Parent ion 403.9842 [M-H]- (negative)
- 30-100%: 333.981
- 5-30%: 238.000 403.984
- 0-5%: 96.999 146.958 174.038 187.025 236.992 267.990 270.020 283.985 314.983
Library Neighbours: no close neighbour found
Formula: C13H9F6NO3S2
Fragments: 238.000 C10H8NO2S2-
Rdbe: 7
Class: Benzenoids > Benzene and substituted derivatives > Sulfanilides
Smiles: O=S(=O)(Nc1ccc(C(O)(C(F)(F)F)C(F)(F)F)cc1)c1cccs1
Instrument: Orbitrap ID-X
Collision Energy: 45% (normalized)
